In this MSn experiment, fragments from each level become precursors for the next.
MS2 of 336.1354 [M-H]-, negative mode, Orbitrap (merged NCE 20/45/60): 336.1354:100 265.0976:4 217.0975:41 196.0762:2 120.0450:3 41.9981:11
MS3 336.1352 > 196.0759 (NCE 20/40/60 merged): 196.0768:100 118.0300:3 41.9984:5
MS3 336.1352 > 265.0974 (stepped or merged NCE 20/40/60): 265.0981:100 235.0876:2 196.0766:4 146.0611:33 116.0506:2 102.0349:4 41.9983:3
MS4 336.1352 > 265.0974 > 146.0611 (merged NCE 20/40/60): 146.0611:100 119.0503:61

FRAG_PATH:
C19H18N3O3- -(C6H8N2O2)-> C13H10NO-
C19H18N3O3- -(C3H5NO)-> C16H13N2O2- -(C7H5NO)-> C9H8NO-
1. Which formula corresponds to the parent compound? C19H19N3O3
2. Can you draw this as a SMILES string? O=C1CCN(C(=O)c2ccc(C(=O)Nc3ccccc3)cc2)CCN1
